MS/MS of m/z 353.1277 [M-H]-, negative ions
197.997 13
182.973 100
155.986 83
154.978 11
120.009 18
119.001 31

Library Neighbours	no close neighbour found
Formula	C17H23ClN2O4
Smiles	COc1cc(OC)c(NC(=O)C(NC(C)=O)C2CCCC2)cc1Cl
Name	N-(5-chloro-2,4-dimethoxyphenyl)-2-cyclopentyl-2-acetamidoacetamide
Instrument	Bruker timsTOF Pro 2
Collision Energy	60 eV
Ccs	187.9
